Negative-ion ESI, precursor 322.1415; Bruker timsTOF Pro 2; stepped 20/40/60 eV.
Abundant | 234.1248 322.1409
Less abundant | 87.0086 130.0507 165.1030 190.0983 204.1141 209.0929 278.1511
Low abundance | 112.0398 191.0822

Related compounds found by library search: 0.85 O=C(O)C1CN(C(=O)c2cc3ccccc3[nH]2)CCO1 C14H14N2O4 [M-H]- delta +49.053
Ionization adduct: [M-H]-
Provide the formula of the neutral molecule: C15H21N3O5
Assign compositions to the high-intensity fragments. 278.1511 C14H20N3O3-; 234.1248 C12H16N3O2-; 204.1141 C11H14N3O-; 191.0822 C10H11N2O2-; 190.0983 C10H12N3O-; 165.1030 C9H13N2O-; 130.0507 C5H8NO3-; 87.0086 C3H3O3-
Neutral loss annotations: CO2 (carbon dioxide) to 278.1511
Can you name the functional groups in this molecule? carboxylic acid; amide; morpholine; pyrimidine
2D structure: Cc1nc(C(C)(C)C)[nH]c(=O)c1C(=O)N1CCOC(C(=O)O)C1
